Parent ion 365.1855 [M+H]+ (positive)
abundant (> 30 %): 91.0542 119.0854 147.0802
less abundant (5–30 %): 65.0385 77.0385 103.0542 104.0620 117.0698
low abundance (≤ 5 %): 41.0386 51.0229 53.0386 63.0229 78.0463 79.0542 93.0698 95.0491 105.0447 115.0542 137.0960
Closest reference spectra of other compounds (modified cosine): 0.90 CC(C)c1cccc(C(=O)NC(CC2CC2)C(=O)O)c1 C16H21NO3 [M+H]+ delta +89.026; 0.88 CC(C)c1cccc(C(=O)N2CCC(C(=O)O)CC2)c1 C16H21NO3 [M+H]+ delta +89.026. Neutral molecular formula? C22H24N2O3. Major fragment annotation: 147.0802 C10H11O+, 119.0854 C9H11+, 117.0698 C9H9+, 115.0542 C9H7+, 104.0620 C8H8+, 103.0542 C8H7+, 77.0385 C6H5+. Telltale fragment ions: 77.0385 = phenyl. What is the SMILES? COC(=O)C(Cc1c[nH]c2ccccc12)NC(=O)c1c(C)cc(C)cc1C. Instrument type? Orbitrap ID-X, MSn scans merged into one pseudo-MS2. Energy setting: NCE 15/20/40/60 merged.
